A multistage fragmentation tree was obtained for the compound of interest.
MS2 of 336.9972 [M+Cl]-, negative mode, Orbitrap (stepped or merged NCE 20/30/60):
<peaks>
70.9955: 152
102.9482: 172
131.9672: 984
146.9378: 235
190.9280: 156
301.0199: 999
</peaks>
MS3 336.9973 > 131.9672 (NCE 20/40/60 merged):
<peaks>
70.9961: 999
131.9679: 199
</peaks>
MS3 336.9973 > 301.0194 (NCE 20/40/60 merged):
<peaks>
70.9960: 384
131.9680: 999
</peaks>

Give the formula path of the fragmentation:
C15H11Cl2N2OS- -(C11H8ClNO)-> C4H3ClNS-
C15H11Cl2N2OS- -(ClH)-> C15H10ClN2OS-
{"formula": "C15H11ClN2OS", "smiles": "Cc1nc(Cl)sc1C(=O)Nc1ccc2ccccc2c1"}
